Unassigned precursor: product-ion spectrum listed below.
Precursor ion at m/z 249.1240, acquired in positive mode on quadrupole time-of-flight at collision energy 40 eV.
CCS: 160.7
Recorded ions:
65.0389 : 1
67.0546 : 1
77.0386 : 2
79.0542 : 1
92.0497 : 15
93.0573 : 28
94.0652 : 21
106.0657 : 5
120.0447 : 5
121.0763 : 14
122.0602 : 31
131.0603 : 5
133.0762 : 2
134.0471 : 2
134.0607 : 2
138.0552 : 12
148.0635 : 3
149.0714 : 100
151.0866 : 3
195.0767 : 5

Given [M+H]+, one obtains M = 249.1240 - 1.0073 = 248.1167 Da.
Mass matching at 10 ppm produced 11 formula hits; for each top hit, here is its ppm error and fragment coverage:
C13H16N2O3 +2.5 ppm, 99%
C7H17N6O2P +6.7 ppm, 95%
C11H13FN6 -7.5 ppm, 37%
Formula C13H16N2O3 matches the most product ion signal (+2.5 ppm, 7 rings plus double bonds).
Assigned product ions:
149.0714 C8H9N2O+, loss of C5H8O2
122.0602 C7H8NO+, loss of C6H9NO2
94.0652 C6H8N+, loss of C7H9NO3
93.0573 C6H7N+, loss of C7H10NO3
92.0497 C6H6N+, loss of C7H11NO3
Bond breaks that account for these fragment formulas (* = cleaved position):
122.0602 *C(=O)c1cncc(C)c1
94.0652 *c1cncc(C)c1
93.0573 *c1cncc(C)c1
92.0497 *c1cncc(C)c1
Here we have 2-[N-(cyclopropylmethyl)-1-(5-methylpyridin-3-yl)formamido]acetic acid, C13H16N2O3, whose SMILES is Cc1cncc(C(=O)N(CC(=O)O)CC2CC2)c1.
